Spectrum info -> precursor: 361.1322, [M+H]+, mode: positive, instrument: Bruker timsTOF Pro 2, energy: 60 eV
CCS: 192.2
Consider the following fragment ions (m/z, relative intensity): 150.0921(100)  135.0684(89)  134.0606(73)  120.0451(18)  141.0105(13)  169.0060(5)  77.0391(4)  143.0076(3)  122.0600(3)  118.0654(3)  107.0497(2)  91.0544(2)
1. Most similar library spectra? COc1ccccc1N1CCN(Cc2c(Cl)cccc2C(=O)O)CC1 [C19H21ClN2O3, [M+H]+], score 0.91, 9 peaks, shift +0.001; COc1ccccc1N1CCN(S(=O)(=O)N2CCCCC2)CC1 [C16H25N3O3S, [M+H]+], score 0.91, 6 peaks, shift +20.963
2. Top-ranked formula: C19H21ClN2O3
3. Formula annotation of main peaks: 169.0060 C8H6ClO2+; 150.0921 C9H12NO+; 141.0105 C7H6ClO+; 134.0606 C8H8NO+; 120.0451 C7H6NO+
4. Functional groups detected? carboxylic acid, methoxy, tertiary amine, aniline nitrogen, benzene ring, piperazine, aryl chloride
5. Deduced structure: COc1ccccc1N1CCN(Cc2ccc(C(=O)O)c(Cl)c2)CC1
